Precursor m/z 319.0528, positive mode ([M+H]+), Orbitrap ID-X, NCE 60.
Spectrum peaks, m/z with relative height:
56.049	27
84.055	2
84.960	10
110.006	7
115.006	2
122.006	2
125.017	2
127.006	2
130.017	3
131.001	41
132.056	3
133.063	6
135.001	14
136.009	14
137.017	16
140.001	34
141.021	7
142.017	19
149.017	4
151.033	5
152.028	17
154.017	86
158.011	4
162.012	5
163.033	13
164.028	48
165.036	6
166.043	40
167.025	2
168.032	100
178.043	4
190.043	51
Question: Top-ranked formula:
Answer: C13H11ClN6S
Question: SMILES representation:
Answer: C1C(Nc2ncc(Cl)cn2)CN1c1ncnc2ccsc12
